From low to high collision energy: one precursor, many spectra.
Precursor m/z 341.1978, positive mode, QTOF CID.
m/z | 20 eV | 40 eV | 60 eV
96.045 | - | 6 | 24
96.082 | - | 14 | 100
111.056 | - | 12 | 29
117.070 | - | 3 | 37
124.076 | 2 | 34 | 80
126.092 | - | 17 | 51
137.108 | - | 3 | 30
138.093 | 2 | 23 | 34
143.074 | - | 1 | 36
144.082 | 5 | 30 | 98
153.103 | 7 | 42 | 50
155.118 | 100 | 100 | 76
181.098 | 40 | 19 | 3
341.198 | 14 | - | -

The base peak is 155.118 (C8H15N2O+) when the collision energy is low and 96.082 (C6H10N+) when it is high.
What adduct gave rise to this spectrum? [M+H]+
Main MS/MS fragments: 181.098 C9H13N2O2+, 155.118 C8H15N2O+, 153.103 C8H13N2O+, 144.082 C10H10N+, 143.074 C10H9N+, 138.093 C8H12NO+, 137.108 C8H13N2+, 126.092 C7H12NO+
Based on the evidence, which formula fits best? C19H24N4O2
Proposed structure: CN1CC2C(CCCN2C(=O)NCCc2cccc3[nH]ccc23)C1=O
